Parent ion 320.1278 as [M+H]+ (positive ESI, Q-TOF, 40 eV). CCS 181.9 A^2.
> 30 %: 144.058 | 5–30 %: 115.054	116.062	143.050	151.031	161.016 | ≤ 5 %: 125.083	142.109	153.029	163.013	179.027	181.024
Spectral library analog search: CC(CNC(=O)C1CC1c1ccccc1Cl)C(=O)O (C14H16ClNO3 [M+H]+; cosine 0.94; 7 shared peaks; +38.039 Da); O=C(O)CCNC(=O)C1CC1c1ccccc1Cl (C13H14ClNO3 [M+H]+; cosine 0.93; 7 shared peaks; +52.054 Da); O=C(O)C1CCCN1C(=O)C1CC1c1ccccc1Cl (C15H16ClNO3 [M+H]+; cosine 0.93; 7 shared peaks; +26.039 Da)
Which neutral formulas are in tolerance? C20H17NO3 (-1.0 ppm), C15H18ClN5O (+1.7 ppm), C14H22ClNO5 (+5.9 ppm), C11H22N5O2PS (-8.3 ppm); 49 CHNOPSFCl formulas within 10 ppm
Molecular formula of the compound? C15H18ClN5O
Top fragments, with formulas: 179.027 C10H8ClO+; 161.016 C10H6Cl+; 151.031 C9H8Cl+; 143.050 C10H7O+; 116.062 C9H8+; 115.054 C9H7+
Annotated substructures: amide; benzene ring; aryl chloride
Structural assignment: CCCC(NC(=O)C1CC1c1cccc(Cl)c1)c1nnn[nH]1
